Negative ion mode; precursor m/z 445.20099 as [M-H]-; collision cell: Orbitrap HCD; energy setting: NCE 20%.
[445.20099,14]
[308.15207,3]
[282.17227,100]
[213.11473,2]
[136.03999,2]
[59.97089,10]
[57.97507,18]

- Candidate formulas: C18H28F2N6O5 (-1.5 ppm), C19H37F2O5PS (+3.4 ppm), C24H26N6O3 (+3.6 ppm); 84 CHNOPSFCl formulas within 5 ppm
- What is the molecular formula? C24H26N6O3
- RDBE: 15
- Name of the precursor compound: N-(2H-1,3-BENZODIOXOL-5-YL)-4-{6-METHYL-2-[(4-METHYLPHENYL)AMINO]PYRIMIDIN-4-YL}PIPERAZINE-1-CARBOXAMIDE
- Enter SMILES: N1(C(=O)Nc2ccc3c(c2)OCO3)CCN(c2cc(C)nc(Nc3ccc(C)cc3)n2)CC1
